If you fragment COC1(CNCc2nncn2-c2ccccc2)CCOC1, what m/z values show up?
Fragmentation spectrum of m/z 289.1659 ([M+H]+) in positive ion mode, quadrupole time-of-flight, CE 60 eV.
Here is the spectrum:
intense (> 30 %): [77.0391 [C6H5+] 146.0721 [C8H8N3+]]
moderate (5–30 %): [81.0339 [C5H5O+] 91.0543 104.0501 119.0608]
faint (≤ 5 %): [83.0489 [C5H7O+] 92.0493 [C6H6N+] 117.0576 131.0610 158.0730 [C9H8N3+]]
